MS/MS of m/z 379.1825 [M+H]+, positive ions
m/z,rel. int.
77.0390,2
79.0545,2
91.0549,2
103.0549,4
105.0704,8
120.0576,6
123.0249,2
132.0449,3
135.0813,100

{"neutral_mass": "378.1744", "candidate_formulas": "C23H23FN2O2 (+2.3 ppm), C14H26F4N2O5 (-6.8 ppm), C11H29F2N6O2PS (-6.9 ppm), C12H29ClF2N6OS (-7.4 ppm), C14H30F3N2O2PS (+9.1 ppm); 80 CHNOPSFCl formulas within 10 ppm", "formula": "C23H23FN2O2", "fragments": "105.0704 C8H9+", "smiles": "COc1cc(CNCc2cccc(NC(=O)c3ccc(F)cc3)c2)ccc1C", "name": "4-fluoro-N-[3-({[(3-methoxy-4-methylphenyl)methyl]amino}methyl)phenyl]benzamide", "instrument": "Bruker timsTOF Pro 2", "collision_energy": "40 eV", "ccs": "201.1"}
